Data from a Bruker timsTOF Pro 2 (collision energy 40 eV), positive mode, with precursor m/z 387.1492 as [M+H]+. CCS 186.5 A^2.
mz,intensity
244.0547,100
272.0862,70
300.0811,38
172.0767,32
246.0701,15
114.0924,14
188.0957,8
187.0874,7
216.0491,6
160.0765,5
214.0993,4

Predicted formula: C19H22N4O3S. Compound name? 2-({8-methoxy-5-methyl-[1,2,4]triazolo[4,3-a]quinolin-1-yl}sulfanyl)-1-(morpholin-4-yl)propan-1-one. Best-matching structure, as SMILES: COc1ccc2c(C)cc3nnc(SC(C)C(=O)N4CCOCC4)n3c2c1.
